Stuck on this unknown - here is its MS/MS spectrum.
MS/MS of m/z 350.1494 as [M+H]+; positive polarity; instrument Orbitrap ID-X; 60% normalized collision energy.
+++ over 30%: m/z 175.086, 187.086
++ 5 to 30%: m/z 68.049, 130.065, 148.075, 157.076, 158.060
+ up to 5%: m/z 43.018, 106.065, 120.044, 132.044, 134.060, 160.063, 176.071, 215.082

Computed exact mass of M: 349.1426. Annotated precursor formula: C20H20N3O3+. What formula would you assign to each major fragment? 215.082 C12H11N2O2+, 187.086 C11H11N2O+, 175.086 C10H11N2O+, 158.060 C10H8NO+, 157.076 C10H9N2+, 148.075 C9H10NO+, 130.065 C9H8N+. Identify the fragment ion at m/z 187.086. C11H11N2O+. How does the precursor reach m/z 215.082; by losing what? C8H9NO. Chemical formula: C20H19N3O3. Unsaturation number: 13. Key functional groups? amide, ketone, benzene ring, pyrimidine. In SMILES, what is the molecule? CCc1nc(OCC(=O)Nc2cccc(C(C)=O)c2)c2ccccc2n1.
